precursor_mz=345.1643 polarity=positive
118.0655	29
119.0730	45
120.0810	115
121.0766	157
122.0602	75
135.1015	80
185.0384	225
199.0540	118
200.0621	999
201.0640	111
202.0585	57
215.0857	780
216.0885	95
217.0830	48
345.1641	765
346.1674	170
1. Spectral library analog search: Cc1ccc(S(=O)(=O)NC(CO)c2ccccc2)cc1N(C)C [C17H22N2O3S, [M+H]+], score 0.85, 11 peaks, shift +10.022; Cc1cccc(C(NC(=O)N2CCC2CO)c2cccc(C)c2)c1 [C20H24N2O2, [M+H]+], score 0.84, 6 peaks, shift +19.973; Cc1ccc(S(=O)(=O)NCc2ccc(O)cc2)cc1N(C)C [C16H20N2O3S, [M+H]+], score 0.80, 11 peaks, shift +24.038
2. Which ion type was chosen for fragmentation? [M+H]+
3. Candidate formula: C19H24N2O2S
4. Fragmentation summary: 120.0810 C8H10N+; 119.0730 C8H9N+
5. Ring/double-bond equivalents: 9
6. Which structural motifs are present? aniline nitrogen, sulfonamide, benzene ring
7. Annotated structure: Cc1ccc(S(=O)(=O)NC2(c3ccccc3)CCC2)cc1N(C)C
8. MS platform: Bruker timsTOF Pro 2
9. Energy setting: stepped 20/40/60 eV
10. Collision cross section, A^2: 181.3
